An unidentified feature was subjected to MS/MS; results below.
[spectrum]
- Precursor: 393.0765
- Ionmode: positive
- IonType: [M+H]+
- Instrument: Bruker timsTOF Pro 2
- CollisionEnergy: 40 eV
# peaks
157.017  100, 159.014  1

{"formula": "C15H16ClF3N4OS", "name": "1-(4-chloro-1,5-dimethyl-1H-pyrazole-3-carbonyl)-4-[4-(trifluoromethyl)-1,3-thiazol-2-yl]piperidine", "smiles": "Cc1c(Cl)c(C(=O)N2CCC(c3nc(C(F)(F)F)cs3)CC2)nn1C"}
